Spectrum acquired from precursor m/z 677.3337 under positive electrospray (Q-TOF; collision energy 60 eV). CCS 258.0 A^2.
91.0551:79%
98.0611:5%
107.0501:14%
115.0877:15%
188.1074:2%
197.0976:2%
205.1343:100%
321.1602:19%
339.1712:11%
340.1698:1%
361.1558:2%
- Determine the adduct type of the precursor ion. [2M+H]+
- Give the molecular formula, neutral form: C20H22N2O3
- Note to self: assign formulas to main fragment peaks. 339.1712 C20H23N2O3+, 321.1602 C20H21N2O2+, 205.1343 C12H17N2O+, 115.0877 C5H11N2O+, 107.0501 C7H7O+, 98.0611 C5H8NO+, 91.0551 C7H7+
- Structure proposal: O=C(Cc1ccccc1O)NCC1CC(=O)N(Cc2ccccc2)C1
